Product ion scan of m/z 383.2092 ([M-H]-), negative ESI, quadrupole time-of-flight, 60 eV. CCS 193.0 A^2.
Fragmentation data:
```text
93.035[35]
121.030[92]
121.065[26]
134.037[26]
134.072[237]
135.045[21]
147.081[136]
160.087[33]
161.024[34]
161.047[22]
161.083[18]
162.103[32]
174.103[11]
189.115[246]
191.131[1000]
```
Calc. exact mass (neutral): 384.2161. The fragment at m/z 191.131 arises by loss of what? C11H12O3. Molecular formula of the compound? C21H28N4O3. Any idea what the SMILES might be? COc1ccc(OC)c(CCC(=O)N2CCC(c3n[nH]c(C4CC4)n3)CC2)c1.
